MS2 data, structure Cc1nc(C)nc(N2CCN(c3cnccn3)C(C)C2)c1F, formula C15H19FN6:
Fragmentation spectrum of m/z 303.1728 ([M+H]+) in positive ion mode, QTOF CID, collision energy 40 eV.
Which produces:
Product m/z  INTENSITY
121.0765  97
122.0720  342
127.0672  104
141.0815  243
155.0980  385
162.1029  999
168.0935  405
182.1093  617
Ion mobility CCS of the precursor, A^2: 172.0
